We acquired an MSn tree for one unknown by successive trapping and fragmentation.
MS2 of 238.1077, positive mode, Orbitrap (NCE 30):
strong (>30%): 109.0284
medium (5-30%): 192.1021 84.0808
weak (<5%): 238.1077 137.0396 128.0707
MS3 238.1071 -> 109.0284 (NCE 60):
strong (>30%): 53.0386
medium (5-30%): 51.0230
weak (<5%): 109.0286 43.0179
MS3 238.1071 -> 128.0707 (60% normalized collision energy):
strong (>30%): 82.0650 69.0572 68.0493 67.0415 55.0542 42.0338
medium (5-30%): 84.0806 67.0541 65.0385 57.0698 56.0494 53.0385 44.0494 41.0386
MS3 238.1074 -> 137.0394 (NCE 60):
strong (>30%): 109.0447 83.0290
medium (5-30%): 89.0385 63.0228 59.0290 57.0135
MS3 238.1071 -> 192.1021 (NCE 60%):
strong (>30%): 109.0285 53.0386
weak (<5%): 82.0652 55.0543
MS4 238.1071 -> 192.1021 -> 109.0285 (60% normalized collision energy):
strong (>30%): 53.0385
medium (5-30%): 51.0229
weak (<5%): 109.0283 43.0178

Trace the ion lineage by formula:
C12H16NO4+ -(C6H11NO2)-> C6H5O2+
C12H16NO4+ -(C6H6O2)-> C6H10NO2+
C12H16NO4+ -(CH2O2)-> C11H14NO2+ -(C5H9N)-> C6H5O2+
1. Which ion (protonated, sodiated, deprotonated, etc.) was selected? [M+H]+
2. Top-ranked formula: C12H15NO4
3. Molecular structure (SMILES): Cc1ccc(C(=O)N2CCC(C)(C(=O)O)C2)o1
